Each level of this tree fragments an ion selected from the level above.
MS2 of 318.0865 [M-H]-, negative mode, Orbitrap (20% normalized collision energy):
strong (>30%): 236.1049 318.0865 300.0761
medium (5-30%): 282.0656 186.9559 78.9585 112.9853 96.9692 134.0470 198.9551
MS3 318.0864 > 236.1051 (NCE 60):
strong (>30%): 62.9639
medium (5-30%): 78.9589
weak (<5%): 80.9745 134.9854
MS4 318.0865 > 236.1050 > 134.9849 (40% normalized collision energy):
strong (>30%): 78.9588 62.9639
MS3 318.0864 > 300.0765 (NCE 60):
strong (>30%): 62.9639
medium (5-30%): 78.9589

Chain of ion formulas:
C9H22NO7P2- -(H3O3P)-> C9H19NO4P- -(C6H15N)-> C3H4O4P-
C9H22NO7P2- -(H2O)-> C9H20NO6P2-
1. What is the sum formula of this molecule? C9H23NO7P2
2. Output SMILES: CCCCCN(C)CCC(O)(P(=O)(O)O)P(=O)(O)O
3. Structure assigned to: Ibandronic Acid
